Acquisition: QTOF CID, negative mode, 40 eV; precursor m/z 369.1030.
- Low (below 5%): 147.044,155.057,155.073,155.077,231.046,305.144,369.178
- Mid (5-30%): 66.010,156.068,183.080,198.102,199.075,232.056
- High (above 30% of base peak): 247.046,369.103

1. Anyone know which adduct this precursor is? [M-H]-
2. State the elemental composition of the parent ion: C18H17N4O3S-
3. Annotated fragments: 232.056 C11H10N3OS-, 66.010 C2N3-
4. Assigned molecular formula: C18H18N4O3S
5. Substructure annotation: methoxy; benzene ring; pyridine
6. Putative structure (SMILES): COc1cccc(CS(=O)(=O)c2nc(-c3ccc4c(c3)CCC4)n[nH]2)n1
